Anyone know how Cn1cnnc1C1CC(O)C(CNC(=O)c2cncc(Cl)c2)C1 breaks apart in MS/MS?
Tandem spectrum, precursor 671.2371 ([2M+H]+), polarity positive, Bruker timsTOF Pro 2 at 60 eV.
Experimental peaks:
139.990 (63, C6H3ClNO+), 162.103 (999, C9H12N3+), 180.113 (61, C9H14N3O+), 217.052 (67, C12H10ClN2+), 336.122 (494, C15H19ClN5O2+)
Ion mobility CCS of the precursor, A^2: 241.3
